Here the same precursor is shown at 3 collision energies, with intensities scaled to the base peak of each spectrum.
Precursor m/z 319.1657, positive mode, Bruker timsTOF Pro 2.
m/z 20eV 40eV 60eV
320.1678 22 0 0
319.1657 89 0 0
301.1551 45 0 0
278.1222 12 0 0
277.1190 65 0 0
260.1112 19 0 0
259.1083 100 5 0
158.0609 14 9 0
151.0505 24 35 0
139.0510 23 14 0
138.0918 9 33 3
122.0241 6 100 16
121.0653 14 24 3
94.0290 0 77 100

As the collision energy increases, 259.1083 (C14H15N2O3+) gives way to 94.0290 (C5H4NO+) as the dominant ion.
- What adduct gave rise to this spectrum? [M+H]+
- Determine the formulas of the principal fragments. 301.1551 C17H21N2O3+; 277.1190 C14H17N2O4+; 259.1083 C14H15N2O3+; 158.0609 C10H8NO+; 151.0505 C7H7N2O2+; 138.0918 C8H12NO+; 122.0241 C6H4NO2+; 121.0653 C8H9O+
- What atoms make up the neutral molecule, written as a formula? C17H22N2O4
- Structural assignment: CC(C)Oc1cccnc1C(=O)N1CCC2(CC1)CC2C(=O)O
